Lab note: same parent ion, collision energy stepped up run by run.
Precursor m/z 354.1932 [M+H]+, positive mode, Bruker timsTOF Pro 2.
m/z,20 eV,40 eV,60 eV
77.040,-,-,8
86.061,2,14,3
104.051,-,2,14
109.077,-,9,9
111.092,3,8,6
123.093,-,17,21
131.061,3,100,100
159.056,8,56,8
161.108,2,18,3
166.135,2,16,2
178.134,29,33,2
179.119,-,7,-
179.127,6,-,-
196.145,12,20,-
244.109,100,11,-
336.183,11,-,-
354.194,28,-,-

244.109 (C13H14N3O2+) is most intense at low collision energy but is overtaken by 131.061 (C8H7N2+) at high collision energy.
{"fragments": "336.183 C19H22N5O+; 244.109 C13H14N3O2+; 196.145 C10H18N3O+; 178.134 C10H16N3+; 166.135 C9H16N3+; 161.108 C10H13N2+; 159.056 C9H7N2O+; 131.061 C8H7N2+", "formula": "C19H23N5O2", "smiles": "Cc1nn(C)c(C)c1C1OCCC1NC(=O)Cc1n[nH]c2ccccc12"}
